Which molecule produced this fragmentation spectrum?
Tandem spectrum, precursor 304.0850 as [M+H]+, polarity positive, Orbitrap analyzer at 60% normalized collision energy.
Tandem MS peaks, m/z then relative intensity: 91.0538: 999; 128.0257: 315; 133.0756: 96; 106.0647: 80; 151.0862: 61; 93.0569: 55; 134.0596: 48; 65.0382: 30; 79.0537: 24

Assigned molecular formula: C15H14ClN3O2. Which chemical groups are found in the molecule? amide, urea, benzene ring, aryl chloride. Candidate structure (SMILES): O=C(Cc1ccccc1)NNC(=O)Nc1cccc(Cl)c1.
